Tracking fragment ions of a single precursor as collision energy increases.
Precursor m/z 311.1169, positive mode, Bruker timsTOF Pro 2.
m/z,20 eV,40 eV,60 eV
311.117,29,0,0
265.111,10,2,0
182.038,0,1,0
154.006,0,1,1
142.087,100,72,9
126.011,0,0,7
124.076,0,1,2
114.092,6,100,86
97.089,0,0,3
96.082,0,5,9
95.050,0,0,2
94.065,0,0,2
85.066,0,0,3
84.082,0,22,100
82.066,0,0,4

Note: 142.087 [C7H12NO2+] is the top peak at low CE, replaced by 84.082 [C5H10N+] once the energy is high.
State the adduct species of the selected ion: [M+H]+. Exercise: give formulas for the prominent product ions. 142.087 C7H12NO2+, 114.092 C6H12NO+, 84.082 C5H10N+. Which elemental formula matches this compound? C15H19ClN2O3. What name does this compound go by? 1-{2-[(4-chlorophenyl)carbamoyl]ethyl}-2-methylpyrrolidine-2-carboxylic acid. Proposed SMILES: CC1(C(=O)O)CCCN1CCC(=O)Nc1ccc(Cl)cc1.
